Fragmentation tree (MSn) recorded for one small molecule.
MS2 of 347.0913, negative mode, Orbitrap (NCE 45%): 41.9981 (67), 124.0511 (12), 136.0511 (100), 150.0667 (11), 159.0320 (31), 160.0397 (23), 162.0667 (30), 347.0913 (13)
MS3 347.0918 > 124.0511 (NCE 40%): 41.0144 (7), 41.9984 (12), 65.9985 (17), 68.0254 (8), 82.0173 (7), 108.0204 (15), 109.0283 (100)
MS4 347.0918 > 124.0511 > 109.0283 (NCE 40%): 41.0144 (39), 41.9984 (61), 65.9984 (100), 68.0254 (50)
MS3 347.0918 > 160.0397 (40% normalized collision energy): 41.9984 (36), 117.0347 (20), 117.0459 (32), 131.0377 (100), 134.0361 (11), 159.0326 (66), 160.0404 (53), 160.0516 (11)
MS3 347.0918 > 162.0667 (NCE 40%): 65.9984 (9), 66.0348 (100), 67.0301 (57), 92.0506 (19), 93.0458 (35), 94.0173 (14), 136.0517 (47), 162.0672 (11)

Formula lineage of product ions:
C16H16ClN4O3- -(C11H10ClNO2)-> C5H6N3O- -(CH3)-> C4H3N3O-
C16H16ClN4O3- -(C7H10ClN3O)-> C9H6NO2-
C16H16ClN4O3- -(C8H8ClNO2)-> C8H8N3O-
State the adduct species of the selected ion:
[M-H]-
Suggest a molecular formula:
C16H17ClN4O3
Structure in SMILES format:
COc1cc(N2CCN(C(=O)c3cc(O)ccc3Cl)CC2)ncn1
